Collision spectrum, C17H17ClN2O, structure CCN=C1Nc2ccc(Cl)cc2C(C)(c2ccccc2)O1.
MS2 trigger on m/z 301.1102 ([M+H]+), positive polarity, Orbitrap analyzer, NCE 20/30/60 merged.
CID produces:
strong (>30%): 230.0731 [C14H13ClN+] 117.0570 [C8H7N+] 152.0260 [C8H7ClN+]
medium (5-30%): 103.0540 [C8H7+] 301.1103 [C17H18ClN2O+] 128.0260 [C6H7ClN+] 194.0964 [C14H12N+]
weak (<5%): 46.0651 [C2H8N+] 195.1043 [C14H13N+] 180.0808 [C13H10N+] 44.0130 [CH2NO+] 256.0522 [C15H11ClNO+] 72.0442 [C3H6NO+] 134.0598 [C8H8NO+]
